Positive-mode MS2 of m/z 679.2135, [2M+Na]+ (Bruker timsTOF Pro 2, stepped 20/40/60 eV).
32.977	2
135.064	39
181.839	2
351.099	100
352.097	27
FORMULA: C15H16N6OS
PRECURSOR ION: C30H32N12NaO2S2+
GROUPS: urea, benzene ring, thiazole
SMILES: Cc1ccccc1-c1cnc(NC(=O)NCc2ncnn2C)s1
